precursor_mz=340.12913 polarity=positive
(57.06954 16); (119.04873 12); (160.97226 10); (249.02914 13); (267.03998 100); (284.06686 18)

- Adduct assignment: [M+H]+
- exact_mass_neutral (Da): 339.1219
- Chemical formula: C18H17N3O4
- Fragmentation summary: 284.06686 C14H10N3O4+; 267.03998 C14H7N2O4+; 249.02914 C14H5N2O3+
- In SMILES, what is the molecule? COC(=O)c1ccc(Cn2nc(C3CC3)n(-c3ccccc3)c2=O)o1
- Instrument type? Orbitrap ID-X
- Energy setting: NCE 45%
